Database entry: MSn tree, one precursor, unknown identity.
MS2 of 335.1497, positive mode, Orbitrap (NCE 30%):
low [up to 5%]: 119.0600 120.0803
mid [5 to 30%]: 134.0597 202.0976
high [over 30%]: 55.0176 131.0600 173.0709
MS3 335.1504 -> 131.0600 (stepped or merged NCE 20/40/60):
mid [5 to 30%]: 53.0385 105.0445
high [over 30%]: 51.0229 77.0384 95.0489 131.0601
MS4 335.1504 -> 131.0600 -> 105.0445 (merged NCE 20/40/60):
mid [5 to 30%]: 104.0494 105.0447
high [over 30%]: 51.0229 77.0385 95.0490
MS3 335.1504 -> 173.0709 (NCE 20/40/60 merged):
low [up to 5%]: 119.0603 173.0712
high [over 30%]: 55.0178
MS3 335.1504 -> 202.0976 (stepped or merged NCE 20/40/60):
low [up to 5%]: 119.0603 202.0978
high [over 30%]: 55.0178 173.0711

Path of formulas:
C19H19N4O2+ -(C11H12N2O2)-> C8H7N2+ -(C2H2)-> C6H5N2+
C19H19N4O2+ -(C9H10N2O)-> C10H9N2O+
C19H19N4O2+ -(C8H7NO)-> C11H12N3O+
- Identify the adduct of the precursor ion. [M+H]+
- Assigned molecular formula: C19H18N4O2
- SMILES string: Cc1ccccc1NC(=O)N1CC(c2nc(-c3ccccc3)no2)C1
